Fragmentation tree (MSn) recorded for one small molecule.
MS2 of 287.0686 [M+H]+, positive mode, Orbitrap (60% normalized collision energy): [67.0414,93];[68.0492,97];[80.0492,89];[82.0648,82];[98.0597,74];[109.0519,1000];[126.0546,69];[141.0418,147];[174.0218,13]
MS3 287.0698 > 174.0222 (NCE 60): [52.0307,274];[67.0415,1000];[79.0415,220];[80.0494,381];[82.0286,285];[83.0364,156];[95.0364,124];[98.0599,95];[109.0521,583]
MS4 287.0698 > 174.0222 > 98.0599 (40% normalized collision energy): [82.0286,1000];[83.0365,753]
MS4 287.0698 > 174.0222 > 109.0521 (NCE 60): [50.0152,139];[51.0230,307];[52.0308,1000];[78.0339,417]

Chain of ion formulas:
C11H15N2O5S+ -(C5H7NO2)-> C6H8NO3S+ -(CO2S)-> C5H8NO+
C11H15N2O5S+ -(C5H7NO2)-> C6H8NO3S+ -(HO2S)-> C6H7NO+
- Elemental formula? C11H14N2O5S
- 2D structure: c1c(OC)cncc1S(=O)(=O)N(CC=C)CC(=O)O
